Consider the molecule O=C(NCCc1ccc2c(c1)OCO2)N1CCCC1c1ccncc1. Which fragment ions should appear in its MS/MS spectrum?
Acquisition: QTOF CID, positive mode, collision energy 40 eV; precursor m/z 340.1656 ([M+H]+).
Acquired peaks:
**<5%** 120.0812,147.0561,175.0873
**5-30%** 70.0658,121.0763,130.0653,132.0811,149.0601,149.1075,340.1660
**>30%** 80.0500,147.0921
CCS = 174.4
